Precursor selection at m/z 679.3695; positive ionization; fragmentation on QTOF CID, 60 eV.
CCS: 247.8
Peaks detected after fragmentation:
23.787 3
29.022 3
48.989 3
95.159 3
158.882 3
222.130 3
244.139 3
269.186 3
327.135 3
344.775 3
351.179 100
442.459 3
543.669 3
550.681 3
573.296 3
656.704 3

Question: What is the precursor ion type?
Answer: [2M+Na]+
Question: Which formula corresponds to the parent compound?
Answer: C18H24N4O2
Question: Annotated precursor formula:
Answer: C36H48N8NaO4+
